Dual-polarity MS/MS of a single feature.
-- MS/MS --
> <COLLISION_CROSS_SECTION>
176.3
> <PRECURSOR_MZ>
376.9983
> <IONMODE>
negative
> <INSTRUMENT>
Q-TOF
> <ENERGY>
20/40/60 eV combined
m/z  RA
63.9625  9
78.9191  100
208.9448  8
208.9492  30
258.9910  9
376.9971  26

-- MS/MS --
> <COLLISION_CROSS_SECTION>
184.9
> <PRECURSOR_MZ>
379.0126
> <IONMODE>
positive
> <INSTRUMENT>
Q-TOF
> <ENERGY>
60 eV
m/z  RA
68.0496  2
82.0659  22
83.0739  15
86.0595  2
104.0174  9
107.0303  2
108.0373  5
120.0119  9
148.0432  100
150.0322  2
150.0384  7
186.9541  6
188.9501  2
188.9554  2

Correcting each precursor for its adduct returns 378.0056 from 376.9983 as [M-H]-, 378.0053 from 379.0126 as [M+H]+.
formula	C13H16BrFN2O3S
fragments	from the [M+H]+ precursor, 148.0432 C5H10NO2S+, 120.0119 C3H6NO2S+, 104.0174 C3H6NOS+, 83.0739 C5H9N+, 82.0659 C5H8N+
smiles	O=C(CN1CCS(=O)(=O)CC1)NCc1cc(Br)ccc1F
